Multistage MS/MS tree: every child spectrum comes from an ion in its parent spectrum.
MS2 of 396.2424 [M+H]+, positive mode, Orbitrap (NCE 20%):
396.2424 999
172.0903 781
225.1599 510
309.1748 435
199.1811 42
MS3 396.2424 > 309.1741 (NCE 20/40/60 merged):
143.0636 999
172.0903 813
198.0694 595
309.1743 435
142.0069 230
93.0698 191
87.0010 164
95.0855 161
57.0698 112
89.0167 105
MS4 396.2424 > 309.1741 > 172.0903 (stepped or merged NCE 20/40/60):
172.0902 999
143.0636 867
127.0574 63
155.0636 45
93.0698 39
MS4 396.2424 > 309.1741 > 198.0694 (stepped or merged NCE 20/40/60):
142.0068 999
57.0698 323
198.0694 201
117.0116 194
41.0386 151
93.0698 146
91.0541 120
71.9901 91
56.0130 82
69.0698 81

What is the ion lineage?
C19H34N5O2S+ -(C4H9NO)-> C15H25N4OS+ -(C8H11NO)-> C7H14N3S+
C19H34N5O2S+ -(C4H9NO)-> C15H25N4OS+ -(C7H13N)-> C8H12N3OS+
Candidate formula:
C19H33N5O2S
Structural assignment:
CC(C)(C)c1nnc(CNC(=O)NCC2(N3CCOCC3)CCCCC2)s1
